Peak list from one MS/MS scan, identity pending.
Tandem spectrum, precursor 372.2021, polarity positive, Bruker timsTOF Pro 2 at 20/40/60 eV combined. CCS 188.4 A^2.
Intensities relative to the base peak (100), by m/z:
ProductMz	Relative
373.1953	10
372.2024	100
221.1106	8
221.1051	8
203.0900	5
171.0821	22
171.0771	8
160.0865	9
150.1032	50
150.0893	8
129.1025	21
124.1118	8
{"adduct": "[M+H]+", "formula": "C19H25N5O3", "smiles": "Cn1cc(N2CCCC(N3C(=O)C4CC5CCCCC5N4C3=O)C2=O)cn1"}
